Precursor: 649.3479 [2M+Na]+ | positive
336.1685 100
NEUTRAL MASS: 313.1790
FORMULA: C18H23N3O2
PRECURSOR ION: C36H46N6NaO4+
FRAGMENTS: 336.1685 C18H23N3NaO2+
INSTRUMENT: Bruker timsTOF Pro 2
COLLISION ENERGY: 20 eV
CCS: 247.7
